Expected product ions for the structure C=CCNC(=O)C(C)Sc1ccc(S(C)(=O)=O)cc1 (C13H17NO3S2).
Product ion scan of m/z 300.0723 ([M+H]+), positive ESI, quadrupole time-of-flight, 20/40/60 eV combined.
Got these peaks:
<peaks>
81.033,33 "C5H5O+"
84.081,47 "C5H10N+"
91.054,257
97.011,47 "C5H5S+"
98.060,91 "C5H8NO+"
103.055,21
112.076,75 "C6H10NO+"
113.084,124 "C6H11NO+"
125.006,186 "C6H5OS+"
134.019,29 "C8H6S+"
135.027,1000 "C8H7S+"
136.034,680 "C8H8S+"
137.032,127
215.020,967 "C9H11O2S2+"
217.017,115
300.073,190 "C13H18NO3S2+"
</peaks>
CCS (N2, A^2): 166.0
